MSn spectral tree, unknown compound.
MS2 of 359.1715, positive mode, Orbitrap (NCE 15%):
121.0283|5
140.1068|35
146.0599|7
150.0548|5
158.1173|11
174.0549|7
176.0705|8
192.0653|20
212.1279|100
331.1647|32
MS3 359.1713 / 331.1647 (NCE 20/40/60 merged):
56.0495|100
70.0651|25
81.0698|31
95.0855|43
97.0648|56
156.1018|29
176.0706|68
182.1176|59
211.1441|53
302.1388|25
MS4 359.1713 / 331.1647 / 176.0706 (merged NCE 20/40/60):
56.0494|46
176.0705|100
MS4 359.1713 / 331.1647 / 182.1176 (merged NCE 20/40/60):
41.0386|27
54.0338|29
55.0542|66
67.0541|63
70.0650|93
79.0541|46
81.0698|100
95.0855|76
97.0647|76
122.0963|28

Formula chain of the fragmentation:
C18H23N4O4+, minus N2 gives C18H23N2O4+, minus C8H7NO2 gives C10H16NO2+
1. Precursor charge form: [M+H]+
2. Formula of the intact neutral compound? C18H22N4O4
3. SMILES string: O=c1c2ccccc2nnn1CCC(=O)N1CCCC(CCC(=O)O)C1
